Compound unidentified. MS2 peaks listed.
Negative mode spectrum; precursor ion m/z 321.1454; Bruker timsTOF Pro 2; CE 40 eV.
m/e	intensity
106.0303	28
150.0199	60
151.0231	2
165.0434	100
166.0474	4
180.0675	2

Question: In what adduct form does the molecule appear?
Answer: [M-H]-
Question: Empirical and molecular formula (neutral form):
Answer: C16H22N2O5
Question: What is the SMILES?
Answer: COC(=O)c1ccc(NC(=O)N(C)C2(CO)CCC2)c(OC)c1
